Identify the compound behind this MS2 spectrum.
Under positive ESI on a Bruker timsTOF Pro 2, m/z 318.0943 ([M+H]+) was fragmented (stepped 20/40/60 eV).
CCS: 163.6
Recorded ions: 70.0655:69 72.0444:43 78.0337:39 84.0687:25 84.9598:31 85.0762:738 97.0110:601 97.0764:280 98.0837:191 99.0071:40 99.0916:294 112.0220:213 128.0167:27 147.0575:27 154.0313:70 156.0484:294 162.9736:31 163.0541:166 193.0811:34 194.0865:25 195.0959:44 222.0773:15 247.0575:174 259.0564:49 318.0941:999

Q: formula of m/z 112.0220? C5H6NS+. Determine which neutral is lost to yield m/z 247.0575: C3H5NO. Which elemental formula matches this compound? C12H19N3O3S2. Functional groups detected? amide; secondary amine; sulfonamide; piperazine; thiophene. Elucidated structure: O=S(=O)(c1ccc(CNC(C)=O)s1)N1CCNC(C)C1.
